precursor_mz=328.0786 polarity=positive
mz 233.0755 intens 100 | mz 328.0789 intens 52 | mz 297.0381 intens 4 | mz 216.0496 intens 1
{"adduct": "[M+H]+", "neutral_mass": "327.0711", "formula": "C13H17N3O3S2", "precursor_ion": "C13H18N3O3S2+", "fragments": "297.0381 C12H13N2O3S2+; 233.0755 C12H13N2OS+", "rdbe": "7", "smiles": "CNS(=O)(=O)Cc1nc2sc3c(c2c(=O)[nH]1)CCCCC3", "name": "N-methyl-1-{3-oxo-8-thia-4,6-diazatricyclo[7.5.0.0,2,7]tetradeca-1(9),2(7),5-trien-5-yl}methanesulfonamide", "instrument": "Bruker timsTOF Pro 2", "collision_energy": "20 eV", "ccs": "173.2"}
